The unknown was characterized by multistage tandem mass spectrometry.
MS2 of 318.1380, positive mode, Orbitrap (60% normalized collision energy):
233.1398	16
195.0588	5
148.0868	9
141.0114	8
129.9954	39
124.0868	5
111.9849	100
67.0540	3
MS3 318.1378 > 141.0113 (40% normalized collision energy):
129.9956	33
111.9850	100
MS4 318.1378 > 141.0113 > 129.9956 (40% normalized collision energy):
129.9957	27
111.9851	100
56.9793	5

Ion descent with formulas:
C15H20N5OS+ -(C10H15N3)-> C5H5N2OS+
{"adduct": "[M+H]+", "formula": "C15H19N5OS", "smiles": "Cc1cnc(N(C)C2CCCN(C(=O)c3cscn3)C2)nc1", "name": "N,5-dimethyl-N-[1-(1,3-thiazole-4-carbonyl)piperidin-3-yl]pyrimidin-2-amine"}
